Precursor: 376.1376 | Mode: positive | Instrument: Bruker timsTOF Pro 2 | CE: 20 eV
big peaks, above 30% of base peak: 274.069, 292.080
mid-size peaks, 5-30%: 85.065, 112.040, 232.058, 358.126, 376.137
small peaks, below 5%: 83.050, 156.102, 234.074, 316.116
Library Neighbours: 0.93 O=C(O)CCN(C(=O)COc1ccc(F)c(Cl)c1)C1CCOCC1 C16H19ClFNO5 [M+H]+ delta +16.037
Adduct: [M+H]+
Formula: C17H20F3NO5
Fragments: 358.126 C17H19F3NO4+; 292.080 C12H13F3NO4+; 274.069 C12H11F3NO3+; 234.074 C10H11F3NO2+; 232.058 C10H9F3NO2+; 112.040 C5H6NO2+; 85.065 C5H9O+; 83.050 C5H7O+
Neutral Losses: H2O (water) to 358.126
Name: 3-[N-(oxan-4-yl)-2-[3-(trifluoromethyl)phenoxy]acetamido]propanoic acid
Smiles: FC(F)(F)c1cccc(OCC(=O)N(CCC(=O)O)C2CCOCC2)c1
